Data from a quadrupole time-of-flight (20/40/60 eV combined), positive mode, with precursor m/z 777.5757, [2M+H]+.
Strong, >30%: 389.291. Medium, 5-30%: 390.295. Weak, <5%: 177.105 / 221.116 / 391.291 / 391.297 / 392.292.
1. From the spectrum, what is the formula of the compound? C22H36N4O2
2. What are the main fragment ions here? 389.291 C22H37N4O2+
3. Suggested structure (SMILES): C(=O)(NCCC1CC(C)CC(C)(C)C1)NCc1ccc(N2CCOCC2)nc1
